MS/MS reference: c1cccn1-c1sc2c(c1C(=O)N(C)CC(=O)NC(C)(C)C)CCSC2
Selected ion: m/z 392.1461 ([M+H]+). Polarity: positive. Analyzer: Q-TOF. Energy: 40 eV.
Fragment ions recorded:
152.983 (23, C7H5S2+), 180.978 (128, C8H5OS2+), 187.044 (25), 202.032 (119, C11H8NOS+), 215.041 (30, C12H9NOS+), 220.026 (27, C11H10NS2+), 248.020 (999, C12H10NOS2+), 250.018 (115)
CCS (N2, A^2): 196.3
